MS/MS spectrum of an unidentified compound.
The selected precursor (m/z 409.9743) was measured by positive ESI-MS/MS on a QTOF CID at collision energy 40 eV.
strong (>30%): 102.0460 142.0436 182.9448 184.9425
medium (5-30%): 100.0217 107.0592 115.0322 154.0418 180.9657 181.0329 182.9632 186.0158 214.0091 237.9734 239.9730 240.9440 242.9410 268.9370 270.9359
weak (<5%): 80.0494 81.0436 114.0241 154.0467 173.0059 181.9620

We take [M+H]+, so the intact neutral weighs 409.9743 - 1.0073 = 408.9670 Da.
Allowing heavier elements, C14H12BrN5OS2 fits at +0.9 ppm (RDBE 11).
MS2 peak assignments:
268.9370 C9H6BrN2OS+, loss of C5H7N3S
240.9440 C8H6BrN2S+, loss of C6H7N3OS
186.0158 C6H8N3S2+, loss of C8H5BrN2O
142.0436 C5H8N3S+, loss of C9H5BrN2OS
All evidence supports C14H12BrN5OS2 with the connectivity Brc1ccccc1-c1nnc(CSc2nnc(NC3CC3)s2)o1.
